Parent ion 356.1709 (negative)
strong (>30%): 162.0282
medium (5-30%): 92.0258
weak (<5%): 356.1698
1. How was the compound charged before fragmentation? [M-H]-
2. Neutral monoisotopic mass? 357.1776
3. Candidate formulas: C16H22F3N5O (+1.5 ppm), C13H23F4N5O2 (-1.7 ppm), C18H28FNO3S (+2.2 ppm), C16H25F2N5S (-4.8 ppm), C15H24FN5O4 (-8.6 ppm); 47 CHNOPSFCl formulas within 10 ppm
4. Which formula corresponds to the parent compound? C16H22F3N5O
5. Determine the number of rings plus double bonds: 7
6. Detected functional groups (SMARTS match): amide; secondary amine; piperidine; pyrimidine; trifluoromethyl
7. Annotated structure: O=C(NCCNc1nccc(C(F)(F)F)n1)C1CC1C1CCNCC1
8. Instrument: Bruker timsTOF Pro 2
9. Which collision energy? 40 eV
10. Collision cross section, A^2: 184.4
